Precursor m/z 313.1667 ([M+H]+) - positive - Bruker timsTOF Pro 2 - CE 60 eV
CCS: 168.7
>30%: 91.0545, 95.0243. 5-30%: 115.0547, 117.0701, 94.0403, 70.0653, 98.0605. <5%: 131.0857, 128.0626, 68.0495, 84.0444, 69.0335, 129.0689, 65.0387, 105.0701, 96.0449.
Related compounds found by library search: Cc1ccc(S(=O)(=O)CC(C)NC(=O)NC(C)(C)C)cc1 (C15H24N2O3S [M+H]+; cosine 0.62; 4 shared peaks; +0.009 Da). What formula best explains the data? C17H20N4O2. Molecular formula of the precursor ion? C17H21N4O2+. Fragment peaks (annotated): 117.0701 C9H9+, 115.0547 C9H7+, 95.0243 C4H3N2O+, 94.0403 C4H4N3+, 91.0545 C7H7+. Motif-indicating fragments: 91.0545 = benzyl/tropylium, 70.0653 = pyrrolinium (proline/pyrrolidine immonium). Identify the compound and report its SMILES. O=C(NC1CCN(CCCc2ccccc2)C1=O)c1cc[nH]n1.
